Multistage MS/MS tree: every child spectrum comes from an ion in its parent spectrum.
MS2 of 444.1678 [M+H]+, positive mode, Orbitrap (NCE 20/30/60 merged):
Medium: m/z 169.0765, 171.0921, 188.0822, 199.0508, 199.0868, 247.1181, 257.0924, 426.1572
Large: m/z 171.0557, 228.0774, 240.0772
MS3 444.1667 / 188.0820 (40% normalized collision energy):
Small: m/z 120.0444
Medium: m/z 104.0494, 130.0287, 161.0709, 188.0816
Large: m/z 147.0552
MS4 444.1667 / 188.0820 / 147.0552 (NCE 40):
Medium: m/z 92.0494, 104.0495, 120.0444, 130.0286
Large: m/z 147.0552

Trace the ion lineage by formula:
C24H22N5O4+, minus C14H12N2O3 gives C10H10N3O+, minus C2H3N gives C8H7N2O+
Formula:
C24H21N5O4
From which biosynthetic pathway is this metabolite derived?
Alkaloids > Anthranilic acid alkaloids
Structural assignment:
c1cccc2nc3n(c(=O)c12)C1CC2(OC3N(C)C1=O)c1ccccc1N1C(=O)C(C)NC12
So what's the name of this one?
Cottoquinazoline F
Biological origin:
Aspergillus fischeri
